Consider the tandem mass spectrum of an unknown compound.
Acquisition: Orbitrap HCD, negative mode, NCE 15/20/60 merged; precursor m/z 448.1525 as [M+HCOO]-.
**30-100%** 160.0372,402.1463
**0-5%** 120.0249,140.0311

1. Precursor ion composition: C19H25F3N3O4S-
2. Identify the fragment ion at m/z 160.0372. C7H5F3N-
3. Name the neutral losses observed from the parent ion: CH2O2 (formic acid from the adduct) to 402.1463
4. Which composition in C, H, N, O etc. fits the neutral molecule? C18H24F3N3O2S
5. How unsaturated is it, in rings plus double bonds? 7
6. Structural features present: tertiary amine; urea; thioether; benzene ring; morpholine; trifluoromethyl
7. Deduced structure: C1CC(CNC(=O)Nc2ccccc2C(F)(F)F)(N2CCOCC2)CCS1
